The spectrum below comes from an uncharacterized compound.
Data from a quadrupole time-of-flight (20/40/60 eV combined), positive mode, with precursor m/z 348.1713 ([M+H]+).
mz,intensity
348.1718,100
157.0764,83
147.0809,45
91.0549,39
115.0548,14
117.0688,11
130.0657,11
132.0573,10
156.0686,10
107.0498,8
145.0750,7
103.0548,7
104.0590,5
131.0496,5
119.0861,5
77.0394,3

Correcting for [M+H]+, the parent compound comes out at 348.1713 - 1.0073 = 347.1640 Da.
We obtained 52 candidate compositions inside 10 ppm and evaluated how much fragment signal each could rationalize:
C18H22FN3O3 -1.4 ppm, 93%
C21H21N3O2 +1.9 ppm, 93%
C11H19F2N9O2 +3.0 ppm, 93%
C14H18FN9O +6.3 ppm, 91%
C18H25N3O2S -7.8 ppm, 93%
Parsimony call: C21H21N3O2 (+1.9 ppm, RDBE 13) beats C18H22FN3O3, which covers the fragments equally but needs more heteroatom kinds.
Going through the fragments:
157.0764 C10H9N2+, loss of C11H13NO2
147.0809 C10H11O+, loss of C11H11N3O
132.0573 C7H6N3+, loss of C14H16O2
130.0657 C9H8N+, loss of C12H14N2O2
117.0688 C9H9+, loss of C12H13N3O2
115.0548 C9H7+, loss of C12H15N3O2
91.0549 C7H7+, loss of C14H15N3O2
Fragments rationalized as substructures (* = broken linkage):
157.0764 *Cc1nccn1-c1ccccc1
147.0809 *C1(c2cccc(OC)c2)CC1
117.0688 *c1cccc(C2(*)CC2)c1
115.0548 *c1cccc(C2(*)CC2)c1
Identified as COc1cccc(C2(C(=O)NCc3nccn3-c3ccccc3)CC2)c1 (molecular formula C21H21N3O2).
